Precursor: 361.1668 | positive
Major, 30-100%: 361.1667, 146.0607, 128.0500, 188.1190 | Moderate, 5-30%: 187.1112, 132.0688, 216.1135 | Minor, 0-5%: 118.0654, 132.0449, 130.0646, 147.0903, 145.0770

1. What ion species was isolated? [M+H]+
2. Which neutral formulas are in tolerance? C21H20N4O2 (+2.5 ppm), C21H28OS2 (+3.8 ppm), C16H28F4S2 (+7.4 ppm); 77 CHNOPSFCl formulas within 10 ppm
3. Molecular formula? C21H20N4O2
4. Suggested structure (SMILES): C1C(=O)Nc2ccccc2C1C(=O)Nc1cccc(-n2nc(C)cc2C)c1
5. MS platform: Bruker timsTOF Pro 2
6. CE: stepped 20/40/60 eV
7. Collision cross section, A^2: 184.7
